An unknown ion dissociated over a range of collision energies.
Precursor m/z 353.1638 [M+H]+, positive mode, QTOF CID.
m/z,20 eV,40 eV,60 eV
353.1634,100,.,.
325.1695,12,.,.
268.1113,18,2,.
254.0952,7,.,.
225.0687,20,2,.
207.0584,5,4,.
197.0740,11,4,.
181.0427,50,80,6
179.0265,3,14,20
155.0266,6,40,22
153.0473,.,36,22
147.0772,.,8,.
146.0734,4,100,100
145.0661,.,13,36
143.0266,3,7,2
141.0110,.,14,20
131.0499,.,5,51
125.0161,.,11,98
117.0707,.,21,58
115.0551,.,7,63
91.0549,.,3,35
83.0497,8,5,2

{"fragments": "325.1695 C17H26ClN2O2+; 268.1113 C14H19ClNO2+; 225.0687 C12H14ClO2+; 197.0740 C11H14ClO+; 181.0427 C10H10ClO+; 179.0265 C10H8ClO+; 155.0266 C8H8ClO+; 153.0473 C9H10Cl+", "formula": "C18H25ClN2O3", "smiles": "CN1CCCN(Cc2cc(Cl)ccc2OCC2CCCO2)CC1=O"}
